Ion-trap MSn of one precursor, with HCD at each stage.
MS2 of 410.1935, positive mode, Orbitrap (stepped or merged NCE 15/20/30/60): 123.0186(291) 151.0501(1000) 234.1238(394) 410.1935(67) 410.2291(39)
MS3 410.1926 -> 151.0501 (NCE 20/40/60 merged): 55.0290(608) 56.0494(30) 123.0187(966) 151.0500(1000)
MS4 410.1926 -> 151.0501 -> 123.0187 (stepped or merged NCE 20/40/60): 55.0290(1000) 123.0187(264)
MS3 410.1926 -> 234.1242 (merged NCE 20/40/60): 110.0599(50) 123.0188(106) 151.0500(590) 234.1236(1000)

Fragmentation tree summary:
C20H24N7O3+ -(C13H17N5O)-> C7H7N2O2+ -(C2H4)-> C5H3N2O2+
C20H24N7O3+ -(C8H8N4O)-> C12H16N3O2+
ADDUCT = [M+H]+
FORMULA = C20H23N7O3
SMILES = Cn1cc(-c2cnc(OC3CCN(C(=O)c4cnn5c4OCCC5)CC3)nc2)cn1
